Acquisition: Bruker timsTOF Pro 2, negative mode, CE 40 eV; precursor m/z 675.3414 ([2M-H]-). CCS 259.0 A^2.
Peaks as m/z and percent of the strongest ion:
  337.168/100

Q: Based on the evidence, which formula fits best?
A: C19H22N4O2
Q: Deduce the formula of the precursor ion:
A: C38H43N8O4-
Q: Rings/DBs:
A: 11
